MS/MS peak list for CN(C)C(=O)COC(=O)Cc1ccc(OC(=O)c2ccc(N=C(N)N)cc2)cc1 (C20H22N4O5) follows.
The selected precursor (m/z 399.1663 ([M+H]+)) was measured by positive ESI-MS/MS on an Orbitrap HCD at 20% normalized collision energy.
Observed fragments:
mz[104.071]=999
mz[162.066]=763
mz[296.104]=673
mz[399.167]=416
